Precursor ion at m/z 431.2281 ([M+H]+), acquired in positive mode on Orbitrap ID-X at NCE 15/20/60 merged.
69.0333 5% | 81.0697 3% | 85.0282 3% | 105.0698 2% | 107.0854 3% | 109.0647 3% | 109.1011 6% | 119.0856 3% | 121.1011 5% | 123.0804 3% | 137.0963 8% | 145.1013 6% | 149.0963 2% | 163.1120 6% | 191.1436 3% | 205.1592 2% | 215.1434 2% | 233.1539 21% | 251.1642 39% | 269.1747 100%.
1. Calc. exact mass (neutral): 430.2203
2. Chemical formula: C21H34O9
3. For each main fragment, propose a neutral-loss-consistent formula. 269.1747 C15H25O4+, 251.1642 C15H23O3+, 233.1539 C15H21O2+, 163.1120 C11H15O+, 145.1013 C11H13+, 137.0963 C9H13O+, 109.1011 C8H13+, 69.0333 C4H5O+
